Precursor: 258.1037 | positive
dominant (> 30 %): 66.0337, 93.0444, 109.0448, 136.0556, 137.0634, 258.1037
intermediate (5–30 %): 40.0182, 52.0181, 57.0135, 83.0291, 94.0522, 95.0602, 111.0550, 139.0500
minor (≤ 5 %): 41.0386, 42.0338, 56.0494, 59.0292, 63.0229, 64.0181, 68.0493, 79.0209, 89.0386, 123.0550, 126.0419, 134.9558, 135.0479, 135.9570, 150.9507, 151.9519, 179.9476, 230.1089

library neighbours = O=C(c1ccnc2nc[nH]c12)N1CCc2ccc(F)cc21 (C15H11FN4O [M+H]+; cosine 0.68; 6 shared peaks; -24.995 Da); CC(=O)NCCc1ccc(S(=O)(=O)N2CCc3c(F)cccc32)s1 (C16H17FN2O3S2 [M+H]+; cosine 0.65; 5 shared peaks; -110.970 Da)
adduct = [M+H]+
formula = C14H12FN3O
fragments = 137.0634 C8H8FN+, 136.0556 C8H7FN+, 109.0448 C7H6F+, 94.0522 C5H6N2+, 93.0444 C5H5N2+
diagnostic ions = 109.0448 = fluorobenzyl
groups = amide, benzene ring, pyrimidine, aryl fluoride
smiles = Cc1cc(C(=O)N2CCc3cc(F)ccc32)ncn1
instrument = Orbitrap ID-X, MSn scans merged into one pseudo-MS2
collision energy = merged NCE 20/30/40/60
